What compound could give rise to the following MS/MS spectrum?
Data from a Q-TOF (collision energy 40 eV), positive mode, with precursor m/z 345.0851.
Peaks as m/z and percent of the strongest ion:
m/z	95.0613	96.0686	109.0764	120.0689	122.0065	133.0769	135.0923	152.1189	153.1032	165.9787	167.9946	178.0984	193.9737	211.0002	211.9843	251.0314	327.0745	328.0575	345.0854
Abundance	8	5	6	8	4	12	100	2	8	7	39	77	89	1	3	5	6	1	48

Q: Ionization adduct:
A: [M+H]+
Q: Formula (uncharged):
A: C16H16N4OS2
Q: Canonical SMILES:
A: Cc1cn2c(n1)CCC(NC(=O)c1csc(-c3ccsc3)n1)C2
Q: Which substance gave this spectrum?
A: N-{2-methyl-5H,6H,7H,8H-imidazo[1,2-a]pyridin-6-yl}-2-(thiophen-3-yl)-1,3-thiazole-4-carboxamide
